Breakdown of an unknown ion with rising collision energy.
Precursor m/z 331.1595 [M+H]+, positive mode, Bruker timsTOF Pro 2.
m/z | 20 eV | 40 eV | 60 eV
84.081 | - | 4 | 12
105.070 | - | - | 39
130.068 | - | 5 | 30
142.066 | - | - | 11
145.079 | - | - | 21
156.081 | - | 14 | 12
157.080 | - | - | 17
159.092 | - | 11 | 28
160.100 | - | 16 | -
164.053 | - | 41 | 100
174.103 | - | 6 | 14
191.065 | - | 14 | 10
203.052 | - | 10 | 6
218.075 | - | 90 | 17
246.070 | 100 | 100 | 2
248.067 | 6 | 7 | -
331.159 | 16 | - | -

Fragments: 246.070 C12H12N3OS+; 218.075 C11H12N3S+; 174.103 C10H12N3+; 130.068 C6H12NS+; 105.070 C8H9+; 84.081 C5H10N+
Formula: C17H22N4OS
Name: 2-{[4-(3,4-dimethylphenyl)-4H-1,2,4-triazol-3-yl]sulfanyl}-1-(piperidin-1-yl)ethan-1-one
Smiles: Cc1ccc(-n2cnnc2SCC(=O)N2CCCCC2)cc1C
